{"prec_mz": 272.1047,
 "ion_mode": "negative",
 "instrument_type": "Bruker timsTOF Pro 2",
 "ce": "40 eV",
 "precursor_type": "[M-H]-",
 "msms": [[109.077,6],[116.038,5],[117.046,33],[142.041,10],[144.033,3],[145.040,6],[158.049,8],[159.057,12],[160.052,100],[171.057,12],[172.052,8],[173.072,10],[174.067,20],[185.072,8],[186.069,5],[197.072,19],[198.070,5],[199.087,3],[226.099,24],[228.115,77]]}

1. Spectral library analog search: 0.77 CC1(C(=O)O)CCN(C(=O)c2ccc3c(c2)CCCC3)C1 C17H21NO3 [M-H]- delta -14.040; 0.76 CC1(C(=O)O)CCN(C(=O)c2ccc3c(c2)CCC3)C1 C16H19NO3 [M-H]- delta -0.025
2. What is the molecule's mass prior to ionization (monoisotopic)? 273.1113
3. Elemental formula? C14H15N3O3
4. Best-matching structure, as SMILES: O=C(O)C1CCN(c2nc3ccccc3c(=O)[nH]2)CC1
